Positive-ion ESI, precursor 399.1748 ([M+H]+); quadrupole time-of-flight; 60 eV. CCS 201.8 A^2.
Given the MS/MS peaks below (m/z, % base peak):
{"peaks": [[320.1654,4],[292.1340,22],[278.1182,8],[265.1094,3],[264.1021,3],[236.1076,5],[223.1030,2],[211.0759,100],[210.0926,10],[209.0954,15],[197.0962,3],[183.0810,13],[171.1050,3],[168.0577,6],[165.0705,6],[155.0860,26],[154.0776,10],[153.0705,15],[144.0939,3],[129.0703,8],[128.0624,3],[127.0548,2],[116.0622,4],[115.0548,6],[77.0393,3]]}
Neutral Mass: 398.1664
Formula: C22H26N2O3S
Fragments: 292.1340 C19H18NO2+; 211.0759 C14H11O2+; 183.0810 C13H11O+; 155.0860 C12H11+; 153.0705 C12H9+
Rdbe: 11
Smiles: Cc1cc(Oc2ccccc2)ccc1C(=O)N1CCCC12CCCS(=N)(=O)C2
Name: 7-imino-1-(2-methyl-4-phenoxybenzoyl)-7lambda6-thia-1-azaspiro[4.5]decan-7-one
